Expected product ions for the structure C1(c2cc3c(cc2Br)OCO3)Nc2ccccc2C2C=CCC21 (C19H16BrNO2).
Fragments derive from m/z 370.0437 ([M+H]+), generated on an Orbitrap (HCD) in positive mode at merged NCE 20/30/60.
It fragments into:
106.065 (60) = C7H8N+
130.065 (60) = C9H8N+
156.081 (31) = C11H10N+
170.097 (34) = C12H12N+
212.955 (100) = C8H6BrO2+
224.071 (48) = C14H10NO2+
225.079 (30) = C14H11NO2+
290.118 (42) = C19H16NO2+
